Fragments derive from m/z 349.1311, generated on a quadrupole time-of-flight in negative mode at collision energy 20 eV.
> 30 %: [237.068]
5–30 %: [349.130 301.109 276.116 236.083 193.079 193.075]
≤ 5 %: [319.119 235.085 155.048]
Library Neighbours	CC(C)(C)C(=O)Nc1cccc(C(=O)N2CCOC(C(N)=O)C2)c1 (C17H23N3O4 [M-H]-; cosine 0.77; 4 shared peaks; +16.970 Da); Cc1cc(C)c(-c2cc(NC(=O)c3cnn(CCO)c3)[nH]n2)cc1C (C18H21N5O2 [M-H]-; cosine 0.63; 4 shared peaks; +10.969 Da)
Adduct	[M-H]-
Formula	C19H18N4O3
Fragments	319.119 C18H15N4O2-, 301.109 C18H13N4O-, 276.116 C17H14N3O-, 236.083 C14H10N3O-
Smiles	c1(-n2cnc3ccccc32)ccc(C(=O)N2CCOCC2C(N)=O)cc1
